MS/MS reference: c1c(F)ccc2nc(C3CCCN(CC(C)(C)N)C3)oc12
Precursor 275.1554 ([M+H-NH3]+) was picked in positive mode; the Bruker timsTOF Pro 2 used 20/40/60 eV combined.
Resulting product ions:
STRONG, >30%: m/z 275.156
MEDIUM, 5-30%: m/z 98.097, 164.051
WEAK, <5%: m/z 82.065, 83.029, 83.073, 138.036, 138.128, 150.036, 190.066, 204.082, 219.092
